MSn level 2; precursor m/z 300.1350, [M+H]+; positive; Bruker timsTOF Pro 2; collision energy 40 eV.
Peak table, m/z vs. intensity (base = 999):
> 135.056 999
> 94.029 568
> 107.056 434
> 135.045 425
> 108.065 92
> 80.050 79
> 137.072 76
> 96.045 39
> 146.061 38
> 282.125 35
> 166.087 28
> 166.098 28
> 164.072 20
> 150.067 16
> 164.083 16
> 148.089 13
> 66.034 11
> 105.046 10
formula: C16H17N3O3
smiles: c1cc(C(=O)O)ccc1CN(C)C(=O)c1cnc(C)nc1C
